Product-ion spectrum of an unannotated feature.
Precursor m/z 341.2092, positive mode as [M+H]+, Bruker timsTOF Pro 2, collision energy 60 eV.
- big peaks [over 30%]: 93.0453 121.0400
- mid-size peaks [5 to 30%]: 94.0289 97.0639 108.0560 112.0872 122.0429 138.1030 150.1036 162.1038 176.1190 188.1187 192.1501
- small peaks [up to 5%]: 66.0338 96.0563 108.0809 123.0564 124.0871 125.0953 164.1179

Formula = C18H24N6O
Smiles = Cc1ncncc1C(=O)N1CC(c2nc(C(C)C)n[nH]2)C(C2CC2)C1
